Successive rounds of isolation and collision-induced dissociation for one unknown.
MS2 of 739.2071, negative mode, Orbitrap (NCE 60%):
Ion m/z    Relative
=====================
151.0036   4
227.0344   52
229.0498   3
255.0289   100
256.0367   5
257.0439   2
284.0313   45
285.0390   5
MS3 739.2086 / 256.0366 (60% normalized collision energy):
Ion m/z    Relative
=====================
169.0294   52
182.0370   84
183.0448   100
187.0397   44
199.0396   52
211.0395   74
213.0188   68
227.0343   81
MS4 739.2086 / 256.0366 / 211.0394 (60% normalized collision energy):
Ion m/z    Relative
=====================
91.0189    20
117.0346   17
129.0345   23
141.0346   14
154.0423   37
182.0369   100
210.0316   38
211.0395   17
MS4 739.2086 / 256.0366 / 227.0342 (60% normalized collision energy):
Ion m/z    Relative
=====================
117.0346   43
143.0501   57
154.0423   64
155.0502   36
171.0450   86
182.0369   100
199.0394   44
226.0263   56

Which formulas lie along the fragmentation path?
C33H39O19-, minus C19H31O14 gives C14H8O5-, minus CHO2 gives C13H7O3-
C33H39O19-, minus C19H31O14 gives C14H8O5-, minus CHO gives C13H7O4-
- Determine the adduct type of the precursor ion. [M-H]-
- What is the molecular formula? C33H40O19
- Biosynthetic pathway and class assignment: Shikimates and Phenylpropanoids / Flavonoids
- In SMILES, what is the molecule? CC1OC(OCC2OC(Oc3c(-c4ccc(O)cc4)oc4cc(O)cc(O)c4c3=O)C(OC3OC(C)C(O)C(O)C3O)C(O)C2O)C(O)C(O)C1O
- Which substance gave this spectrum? Clitorin
- Organism(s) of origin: Lysimachia nummularia, Lysimachia fortunei, Lysimachia christinae, Ginkgo biloba and others
